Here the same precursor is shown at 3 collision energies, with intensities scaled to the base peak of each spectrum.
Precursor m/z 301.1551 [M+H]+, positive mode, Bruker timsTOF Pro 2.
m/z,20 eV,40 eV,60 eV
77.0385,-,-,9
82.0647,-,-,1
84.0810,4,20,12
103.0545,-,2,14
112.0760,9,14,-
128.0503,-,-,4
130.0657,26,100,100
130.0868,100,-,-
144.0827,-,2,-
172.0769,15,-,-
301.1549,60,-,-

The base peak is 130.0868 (C6H12NO2+) when the collision energy is low and 130.0657 (C9H8N+) when it is high.
Peak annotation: 172.0769 C11H10NO+; 130.0868 C6H12NO2+; 130.0657 C9H8N+; 112.0760 C6H10NO+; 84.0810 C5H10N+. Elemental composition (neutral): C17H20N2O3. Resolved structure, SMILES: N1(C(=O)CCc2ccc3[nH]ccc3c2)CCC(C)(C(=O)O)C1.
